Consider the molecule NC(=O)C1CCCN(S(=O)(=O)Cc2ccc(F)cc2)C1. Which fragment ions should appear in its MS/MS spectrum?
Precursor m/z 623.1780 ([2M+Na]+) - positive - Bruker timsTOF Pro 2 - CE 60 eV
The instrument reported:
323.084, 1.000; 149.069, 0.128; 109.045, 0.057; 197.035, 0.030; 217.041, 0.024
CCS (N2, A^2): 234.7
